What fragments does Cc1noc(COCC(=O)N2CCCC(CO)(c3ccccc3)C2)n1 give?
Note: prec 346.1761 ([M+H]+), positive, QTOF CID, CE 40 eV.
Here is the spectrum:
Product m/z  height
-------------------------
69.045       16
82.066       8
91.055       60
97.040       81
115.053      5
127.051      100
129.070      23
155.045      5
157.102      5
173.120      5
174.128      42
186.128      34
CCS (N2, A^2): 181.5
